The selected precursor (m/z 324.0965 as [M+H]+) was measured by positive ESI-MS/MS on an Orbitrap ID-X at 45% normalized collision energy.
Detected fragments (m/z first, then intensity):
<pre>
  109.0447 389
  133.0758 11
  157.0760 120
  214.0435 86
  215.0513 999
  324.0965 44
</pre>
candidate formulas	C18H14FN3S (-0.1 ppm), C12H22ClN3OS2 (-0.2 ppm), C8H12F3N9S (+1.2 ppm); 32 CHNOPSFCl formulas within 5 ppm
formula	C18H14FN3S
diagnostic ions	109.0447 = fluorobenzyl
groups	thioether, benzene ring, pyridine, aryl fluoride
smiles	Cc1cc2nnc(SCc3ccccc3F)n2c2ccccc12
